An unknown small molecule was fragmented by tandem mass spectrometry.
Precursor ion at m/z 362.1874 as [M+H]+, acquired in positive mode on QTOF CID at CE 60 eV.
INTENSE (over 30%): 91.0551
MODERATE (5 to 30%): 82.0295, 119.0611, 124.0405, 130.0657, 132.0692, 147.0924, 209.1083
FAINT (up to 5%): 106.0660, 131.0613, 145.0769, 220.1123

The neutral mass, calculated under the [M+H]+ assumption, is 362.1874 - 1.0073 = 361.1801 Da.
Candidates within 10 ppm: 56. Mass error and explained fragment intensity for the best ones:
C13H25FN7O2P +2.7 ppm, 100%
C22H23N3O2 +3.0 ppm, 100%
C12H21F2N9O2 +4.1 ppm, 100%
C19H27N3O2S -6.3 ppm, 100%
Coverage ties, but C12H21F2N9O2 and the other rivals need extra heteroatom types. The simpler C22H23N3O2 is right (+3.0 ppm; RDBE 13).
Diagnostic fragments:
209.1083 C14H13N2+, loss of C8H11NO2
147.0924 C9H11N2+, loss of C13H13NO2
132.0692 C8H8N2+, loss of C14H16NO2
124.0405 C6H6NO2+, loss of C16H18N2
119.0611 C7H7N2+, loss of C15H17NO2
91.0551 C7H7+, loss of C15H17N3O2; benzyl/tropylium
82.0295 C4H4NO+, loss of C18H20N2O
Q: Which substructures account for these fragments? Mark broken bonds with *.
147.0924 *N1CCCN(*)c2ccccc21
124.0405 *C(=O)c1c(C)noc1C
91.0551 *Cc1ccccc1
The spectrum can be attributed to 1-benzyl-5-(3,5-dimethyl-1,2-oxazole-4-carbonyl)-2,3,4,5-tetrahydro-1H-1,5-benzodiazepine, C22H23N3O2, Cc1noc(C)c1C(=O)N1CCCN(Cc2ccccc2)c2ccccc21.
